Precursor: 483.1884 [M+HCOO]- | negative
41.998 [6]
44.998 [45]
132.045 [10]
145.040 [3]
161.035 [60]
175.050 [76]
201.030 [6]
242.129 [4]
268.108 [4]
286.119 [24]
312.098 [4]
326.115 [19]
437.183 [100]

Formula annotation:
C23H26N4O5
Can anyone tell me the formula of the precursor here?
C24H27N4O7-
Assigned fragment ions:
286.119 C15H16N3O3-, 175.050 C9H7N2O2-, 161.035 C8H5N2O2-, 132.045 C8H6NO-, 41.998 CNO-
What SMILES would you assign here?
O=C(CCn1c(=O)c2ccccc2n(CC(=O)NC2CCCC2)c1=O)NCc1ccco1
Instrument:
Orbitrap ID-X
Collision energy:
stepped or merged NCE 15/20/60
